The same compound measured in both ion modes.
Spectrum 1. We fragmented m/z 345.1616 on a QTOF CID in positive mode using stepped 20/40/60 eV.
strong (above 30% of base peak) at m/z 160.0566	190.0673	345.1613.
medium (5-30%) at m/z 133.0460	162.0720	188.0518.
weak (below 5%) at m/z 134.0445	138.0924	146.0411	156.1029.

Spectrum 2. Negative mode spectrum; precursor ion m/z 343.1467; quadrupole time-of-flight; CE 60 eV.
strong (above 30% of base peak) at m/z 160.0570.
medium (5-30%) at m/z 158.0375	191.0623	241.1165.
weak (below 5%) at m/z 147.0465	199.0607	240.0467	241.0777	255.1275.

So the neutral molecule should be 344.1543 from 345.1616 as [M+H]+; 344.1540 from 343.1467 as [M-H]-.
FORMULA	C19H21FN2O3
FRAGMENTS	from the [M+H]+ precursor, 190.0673 C11H9FNO+, 188.0518 C11H7FNO+, 162.0720 C10H9FN+, 160.0566 C10H7FN+, 156.1029 C8H14NO2+
SMILES	Cc1nc2cc(F)ccc2cc1C(=O)N1CCCCC1CCC(=O)O
NAME	3-[1-(7-fluoro-2-methylquinoline-3-carbonyl)piperidin-2-yl]propanoic acid
